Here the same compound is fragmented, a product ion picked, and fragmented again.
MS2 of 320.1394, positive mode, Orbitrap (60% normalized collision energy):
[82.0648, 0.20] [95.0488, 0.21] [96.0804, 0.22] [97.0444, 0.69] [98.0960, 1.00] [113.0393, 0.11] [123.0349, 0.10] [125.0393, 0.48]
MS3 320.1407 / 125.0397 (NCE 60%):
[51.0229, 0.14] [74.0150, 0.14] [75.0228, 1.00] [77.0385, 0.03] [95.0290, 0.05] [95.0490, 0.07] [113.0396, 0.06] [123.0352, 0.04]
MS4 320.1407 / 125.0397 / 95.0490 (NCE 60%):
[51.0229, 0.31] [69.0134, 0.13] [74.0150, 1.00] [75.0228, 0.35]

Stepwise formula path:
C16H19FN3O3+, minus C9H13N3O2 gives C7H6FO+
ADDUCT: [M+H]+
FORMULA: C16H18FN3O3
SMILES: n1ocnc1C1CCCCCN1C(=O)COc1ccccc1F
